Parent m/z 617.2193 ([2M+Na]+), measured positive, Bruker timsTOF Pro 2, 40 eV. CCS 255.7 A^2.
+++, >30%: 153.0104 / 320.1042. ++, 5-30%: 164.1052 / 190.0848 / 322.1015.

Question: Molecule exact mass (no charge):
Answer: 297.1147
Question: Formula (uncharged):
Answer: C13H19N3O3S
Question: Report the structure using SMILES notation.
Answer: COc1cnc(NC(=O)NC2(C3CCCCO3)CC2)s1
